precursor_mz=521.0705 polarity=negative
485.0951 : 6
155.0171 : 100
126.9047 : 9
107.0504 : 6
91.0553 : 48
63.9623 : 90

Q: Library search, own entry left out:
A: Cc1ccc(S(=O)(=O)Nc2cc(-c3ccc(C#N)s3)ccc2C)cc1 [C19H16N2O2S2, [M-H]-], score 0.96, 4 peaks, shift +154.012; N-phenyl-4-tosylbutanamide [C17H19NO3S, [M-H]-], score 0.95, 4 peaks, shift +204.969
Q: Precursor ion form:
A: [M+Cl]-
Q: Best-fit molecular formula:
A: C24H23ClN2O5S
Q: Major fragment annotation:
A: 485.0951 C24H22ClN2O5S-; 155.0171 C7H7O2S-; 107.0504 C7H7O-; 91.0553 C7H7-; 63.9623 O2S-
Q: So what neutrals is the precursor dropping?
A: ClH (hydrogen chloride) to 485.0951
Q: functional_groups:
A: amide; sulfonamide; benzene ring; aryl chloride
Q: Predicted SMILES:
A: Cc1ccc(S(=O)(=O)N(CC(=O)Nc2ccc3c(c2)OCCO3)Cc2ccc(Cl)cc2)cc1
Q: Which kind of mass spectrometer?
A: Orbitrap ID-X, MSn scans merged into one pseudo-MS2
Q: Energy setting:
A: stepped or merged NCE 15/20/40/60
